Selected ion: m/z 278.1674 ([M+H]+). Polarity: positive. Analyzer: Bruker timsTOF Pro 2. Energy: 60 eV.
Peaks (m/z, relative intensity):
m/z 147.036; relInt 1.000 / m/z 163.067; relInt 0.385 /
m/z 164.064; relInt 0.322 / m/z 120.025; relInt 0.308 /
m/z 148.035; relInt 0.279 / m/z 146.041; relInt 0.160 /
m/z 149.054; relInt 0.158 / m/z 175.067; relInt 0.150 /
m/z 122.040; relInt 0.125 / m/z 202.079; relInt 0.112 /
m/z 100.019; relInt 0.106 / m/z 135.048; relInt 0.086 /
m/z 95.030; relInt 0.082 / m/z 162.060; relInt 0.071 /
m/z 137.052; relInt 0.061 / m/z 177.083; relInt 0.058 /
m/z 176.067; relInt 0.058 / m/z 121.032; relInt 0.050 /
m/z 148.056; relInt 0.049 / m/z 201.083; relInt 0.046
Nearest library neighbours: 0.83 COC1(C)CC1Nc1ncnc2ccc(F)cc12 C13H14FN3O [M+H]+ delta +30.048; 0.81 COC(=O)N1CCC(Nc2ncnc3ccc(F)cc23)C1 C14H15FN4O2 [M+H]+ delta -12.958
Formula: C15H20FN3O
Precursor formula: C15H21FN3O+
Interpreted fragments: 202.079 C11H9FN3+; 201.083 C12H10FN2+; 164.064 C8H7FN3+; 147.036 C8H4FN2+
Rings/DBs: 7
What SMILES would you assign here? CC(C)C(Nc1ncnc2ccc(F)cc12)C(C)(C)O
